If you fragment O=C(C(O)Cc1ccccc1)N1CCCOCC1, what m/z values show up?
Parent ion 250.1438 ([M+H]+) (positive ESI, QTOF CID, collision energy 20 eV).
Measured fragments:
<MZ>70.0297 74.0606 84.0452 84.0815 100.0401 100.0767 102.0921 103.0556 121.0658 128.0712 204.1391 232.1334 250.1442</MZ>
<height>5 4 5 2 3 7 100 10 34 70 13 5 42</height>
